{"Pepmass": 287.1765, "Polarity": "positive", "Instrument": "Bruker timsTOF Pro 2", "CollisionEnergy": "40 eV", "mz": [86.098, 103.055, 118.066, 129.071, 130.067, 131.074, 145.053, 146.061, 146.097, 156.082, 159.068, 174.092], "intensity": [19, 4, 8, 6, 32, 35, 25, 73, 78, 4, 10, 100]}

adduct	[M+H]+
formula	C17H22N2O2
name	2-(4-ethoxy-1H-indol-3-yl)-1-(3-ethylazetidin-1-yl)ethan-1-one
smiles	c1(OCC)cccc2[nH]cc(CC(=O)N3CC(CC)C3)c12
